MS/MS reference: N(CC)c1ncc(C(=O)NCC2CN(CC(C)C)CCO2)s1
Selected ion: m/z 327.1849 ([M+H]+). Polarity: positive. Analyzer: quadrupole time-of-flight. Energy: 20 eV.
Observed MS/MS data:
{"mass": [327.1851, 199.1448, 173.1657, 156.1390, 155.0284, 129.0489], "rel_int": [999, 306, 153, 43, 940, 32]}
CCS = 186.8
